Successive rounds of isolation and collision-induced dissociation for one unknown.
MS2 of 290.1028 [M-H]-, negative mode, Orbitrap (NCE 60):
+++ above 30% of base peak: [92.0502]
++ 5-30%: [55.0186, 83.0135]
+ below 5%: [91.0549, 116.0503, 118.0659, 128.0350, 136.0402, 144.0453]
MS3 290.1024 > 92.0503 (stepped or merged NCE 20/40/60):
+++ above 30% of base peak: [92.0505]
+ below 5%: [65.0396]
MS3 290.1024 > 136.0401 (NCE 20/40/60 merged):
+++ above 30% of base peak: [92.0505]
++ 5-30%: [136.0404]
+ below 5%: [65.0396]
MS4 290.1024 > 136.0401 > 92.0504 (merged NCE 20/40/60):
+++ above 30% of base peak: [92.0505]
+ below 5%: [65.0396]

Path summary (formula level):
C15H16NO5- -(C9H10O5)-> C6H6N-
C15H16NO5- -(C8H10O3)-> C7H6NO2- -(CO2)-> C6H6N-
1. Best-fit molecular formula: C15H17NO5
2. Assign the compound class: Benzenoids > Benzene and substituted derivatives > Benzoic acids and derivatives
3. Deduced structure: CC=CC(O)C1OC(=O)CC1Nc1ccc(C(=O)O)cc1
4. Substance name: 4-[[(2R,3R)-2-[(E,1R)-1-hydroxybut-2-enyl]-5-oxooxolan-3-yl]amino]benzoic acid
